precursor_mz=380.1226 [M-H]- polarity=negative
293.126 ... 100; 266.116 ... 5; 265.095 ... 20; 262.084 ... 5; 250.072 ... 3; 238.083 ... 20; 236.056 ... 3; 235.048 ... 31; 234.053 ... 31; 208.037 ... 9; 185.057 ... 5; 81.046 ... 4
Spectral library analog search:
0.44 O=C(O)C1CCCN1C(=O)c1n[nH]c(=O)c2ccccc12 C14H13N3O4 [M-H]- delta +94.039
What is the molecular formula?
C18H18F3N3O3
Write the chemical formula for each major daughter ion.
208.037 C11H5F3N-; 185.057 C10H8F3-; 81.046 C4H5N2-
Q: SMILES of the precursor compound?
Cn1cc(C(=O)NC(c2cccc(C(F)(F)F)c2)C2CCC2)c(=O)[nH]c1=O
Known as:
N-{cyclobutyl[3-(trifluoromethyl)phenyl]methyl}-1-methyl-2,4-dioxo-1,2,3,4-tetrahydropyrimidine-5-carboxamide
MS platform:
Bruker timsTOF Pro 2
CE:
40 eV
CCS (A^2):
193.9
